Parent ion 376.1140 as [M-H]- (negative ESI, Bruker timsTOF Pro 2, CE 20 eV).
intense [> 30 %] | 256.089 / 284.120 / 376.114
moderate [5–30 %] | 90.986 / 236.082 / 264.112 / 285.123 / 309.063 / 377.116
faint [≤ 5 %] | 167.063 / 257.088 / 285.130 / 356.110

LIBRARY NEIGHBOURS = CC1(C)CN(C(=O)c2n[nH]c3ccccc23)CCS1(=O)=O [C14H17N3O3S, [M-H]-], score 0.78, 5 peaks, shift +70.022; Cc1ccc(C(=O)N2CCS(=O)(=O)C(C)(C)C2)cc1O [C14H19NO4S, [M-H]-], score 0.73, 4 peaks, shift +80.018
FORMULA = C18H20FN3O3S
FRAGMENTS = 284.120 C16H15FN3O-, 256.089 C14H11FN3O-, 90.986 C2H3O2S-
SMILES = O=S1(=O)CCN(C(=O)c2cccnc2Nc2ccccc2F)CC1(C)C
